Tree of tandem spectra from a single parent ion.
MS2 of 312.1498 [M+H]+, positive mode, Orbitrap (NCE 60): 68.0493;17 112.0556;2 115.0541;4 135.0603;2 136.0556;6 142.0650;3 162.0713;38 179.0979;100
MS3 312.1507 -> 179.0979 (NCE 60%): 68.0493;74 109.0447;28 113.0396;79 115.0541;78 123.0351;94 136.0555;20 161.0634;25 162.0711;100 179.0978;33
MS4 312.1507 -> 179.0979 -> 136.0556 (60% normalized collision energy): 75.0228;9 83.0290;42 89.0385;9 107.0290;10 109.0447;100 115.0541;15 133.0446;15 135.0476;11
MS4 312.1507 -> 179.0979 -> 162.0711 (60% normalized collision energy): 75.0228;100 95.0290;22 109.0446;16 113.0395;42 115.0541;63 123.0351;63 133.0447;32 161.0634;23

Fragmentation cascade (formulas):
C18H19FN3O+ -(C8H7NO)-> C10H12FN2+ -(C2H5N)-> C8H7FN+
C18H19FN3O+ -(C8H7NO)-> C10H12FN2+ -(H3N)-> C10H9FN+
{"formula": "C18H18FN3O", "smiles": "Cc1cccc(NC(=O)N(C2=NCCC2)c2cccc(F)c2)c1"}
